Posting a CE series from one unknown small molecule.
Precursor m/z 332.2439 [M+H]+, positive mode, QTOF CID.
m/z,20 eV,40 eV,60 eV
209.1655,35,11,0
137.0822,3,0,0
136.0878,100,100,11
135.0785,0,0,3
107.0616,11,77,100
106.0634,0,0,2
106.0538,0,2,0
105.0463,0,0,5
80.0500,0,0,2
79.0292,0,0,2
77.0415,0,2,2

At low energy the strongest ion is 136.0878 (C7H10N3+), but at high energy 107.0616 (C6H7N2+) outgrows it.
{"formula": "C18H29N5O", "smiles": "CN(Cc1cnn2c1CNCC2)C1CCN(C2CCCCC2)C1=O"}
